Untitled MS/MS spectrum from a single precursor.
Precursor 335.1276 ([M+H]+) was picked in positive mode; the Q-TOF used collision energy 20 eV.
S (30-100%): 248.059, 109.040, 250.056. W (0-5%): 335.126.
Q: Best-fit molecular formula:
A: C16H19ClN4O2
Q: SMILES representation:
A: Cn1cc(C(=O)Nc2ccc(CN3CCOCC3)c(Cl)c2)cn1
